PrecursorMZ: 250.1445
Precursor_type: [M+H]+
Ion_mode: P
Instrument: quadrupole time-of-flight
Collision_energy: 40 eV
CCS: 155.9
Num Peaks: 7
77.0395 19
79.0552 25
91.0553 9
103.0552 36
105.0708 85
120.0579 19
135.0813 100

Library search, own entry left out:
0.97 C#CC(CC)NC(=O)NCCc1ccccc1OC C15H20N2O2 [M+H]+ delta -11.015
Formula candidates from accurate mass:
C14H19NO3 (+2.9 ppm), C12H21F2NS (+3.8 ppm), C8H20N5O2P (+7.1 ppm); 8 CHNOPSFCl formulas within 10 ppm
Top-ranked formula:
C14H19NO3
Formula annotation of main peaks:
135.0813 C9H11O+; 120.0579 C8H8O+; 105.0708 C8H9+; 103.0552 C8H7+; 79.0552 C6H7+
Which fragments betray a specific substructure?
91.0553 = benzyl/tropylium; 77.0395 = phenyl
Substructures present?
carboxylic acid; methoxy; tertiary amine; benzene ring; pyrrolidine
Identify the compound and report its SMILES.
COc1ccc(CCN2CCCC2C(=O)O)cc1
